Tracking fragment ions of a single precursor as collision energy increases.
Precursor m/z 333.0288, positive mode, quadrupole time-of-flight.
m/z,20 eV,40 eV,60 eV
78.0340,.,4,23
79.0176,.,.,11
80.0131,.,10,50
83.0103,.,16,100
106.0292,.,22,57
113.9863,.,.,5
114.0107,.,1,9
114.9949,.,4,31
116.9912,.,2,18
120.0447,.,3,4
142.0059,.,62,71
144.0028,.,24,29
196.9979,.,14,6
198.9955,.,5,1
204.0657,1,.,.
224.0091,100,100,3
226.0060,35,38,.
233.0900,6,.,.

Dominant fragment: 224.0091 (C8H6ClF3NO+) at low energy, 83.0103 (C2H2F3+) at high energy.
adduct	[M+H]+
fragments	224.0091 C8H6ClF3NO+, 142.0059 C6H5ClNO+, 106.0292 C6H4NO+, 83.0103 C2H2F3+
formula	C10H12ClF3N2O3S
smiles	CN(C)S(=O)(=O)Nc1ccc(OCC(F)(F)F)c(Cl)c1
name	{[3-chloro-4-(2,2,2-trifluoroethoxy)phenyl]sulfamoyl}dimethylamine
